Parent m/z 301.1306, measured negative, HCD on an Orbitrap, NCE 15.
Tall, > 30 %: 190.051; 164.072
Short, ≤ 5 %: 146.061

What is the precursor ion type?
[M-H]-
State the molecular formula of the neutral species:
C15H18N4O3
Anyone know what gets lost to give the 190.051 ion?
C5H9N3
Structure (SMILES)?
c1c(CCC(=O)O)cccc1NC(=O)Nc1ccn(CC)n1
